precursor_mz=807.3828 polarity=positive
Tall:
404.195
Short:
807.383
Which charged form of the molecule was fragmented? [2M+H]+. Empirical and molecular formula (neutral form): C20H21N9O. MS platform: Bruker timsTOF Pro 2. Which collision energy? 20 eV. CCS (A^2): 275.5.
